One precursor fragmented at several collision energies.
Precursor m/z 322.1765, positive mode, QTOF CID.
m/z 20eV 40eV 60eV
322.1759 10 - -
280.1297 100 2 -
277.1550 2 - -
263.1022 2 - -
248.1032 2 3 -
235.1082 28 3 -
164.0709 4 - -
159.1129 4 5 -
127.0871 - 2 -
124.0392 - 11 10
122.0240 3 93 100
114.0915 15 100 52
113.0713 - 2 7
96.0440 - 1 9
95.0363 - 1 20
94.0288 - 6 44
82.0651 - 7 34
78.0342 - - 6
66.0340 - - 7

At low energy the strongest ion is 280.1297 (C13H18N3O4+), but at high energy 122.0240 (C6H4NO2+) outgrows it.
Adduct	[M+H]+
Fragments	280.1297 C13H18N3O4+; 235.1082 C12H15N2O3+; 124.0392 C6H6NO2+; 122.0240 C6H4NO2+; 114.0915 C6H12NO+; 95.0363 C5H5NO+; 94.0288 C5H4NO+; 82.0651 C5H8N+
Formula	C16H23N3O4
Smiles	COCC1(C(N)=O)CCCN1C(=O)c1ccc(OC(C)C)nc1
